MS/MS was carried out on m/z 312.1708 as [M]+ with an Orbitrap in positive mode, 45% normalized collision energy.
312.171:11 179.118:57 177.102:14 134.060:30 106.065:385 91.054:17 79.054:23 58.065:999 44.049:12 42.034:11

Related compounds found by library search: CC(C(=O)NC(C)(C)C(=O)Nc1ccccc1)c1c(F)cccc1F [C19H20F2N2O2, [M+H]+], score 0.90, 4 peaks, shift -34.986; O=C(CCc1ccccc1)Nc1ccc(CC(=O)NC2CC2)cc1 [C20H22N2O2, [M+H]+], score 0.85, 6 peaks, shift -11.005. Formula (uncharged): C18H22N3O2+. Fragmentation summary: 179.118 C10H15N2O+; 106.065 C7H8N+; 58.065 C3H8N+. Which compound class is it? Carboxylic acids and derivatives / Amino acids, peptides, and analogues. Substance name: Carcainium. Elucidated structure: C[N+](C)(CC(=O)Nc1ccccc1)CC(=O)Nc1ccccc1.
